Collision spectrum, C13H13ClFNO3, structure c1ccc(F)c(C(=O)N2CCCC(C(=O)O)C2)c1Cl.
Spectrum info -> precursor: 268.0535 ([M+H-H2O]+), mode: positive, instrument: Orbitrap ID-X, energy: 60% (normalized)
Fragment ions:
               m/z relative abundance
-------------------------------------
          108.9838                 35
          111.0237                 31
          128.9901                 31
          129.0103                 40
          138.9943                256
          139.0058                 84
          147.0006                 66
          156.9848                999
